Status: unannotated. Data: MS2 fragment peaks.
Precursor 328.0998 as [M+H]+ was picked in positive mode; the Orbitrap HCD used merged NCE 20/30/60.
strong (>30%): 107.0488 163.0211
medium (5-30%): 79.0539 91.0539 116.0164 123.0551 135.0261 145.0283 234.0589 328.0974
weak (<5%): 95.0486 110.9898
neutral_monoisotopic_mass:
327.0929
What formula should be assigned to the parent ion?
C18H18NO3S+
Key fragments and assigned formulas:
234.0589 C12H12NO2S+, 163.0211 C9H7OS+, 145.0283 C9H5O2+, 107.0488 C7H7O+, 79.0539 C6H7+
Suggest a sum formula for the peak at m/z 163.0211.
C9H7OS+
What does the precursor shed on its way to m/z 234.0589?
C6H6O
Give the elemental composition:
C18H17NO3S
Rings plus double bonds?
11
Q: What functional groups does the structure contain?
amide; benzene ring; furan; thiophene
Suggested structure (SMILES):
CC(Oc1ccccc1)C(=O)NCc1ccc(-c2ccsc2)o1
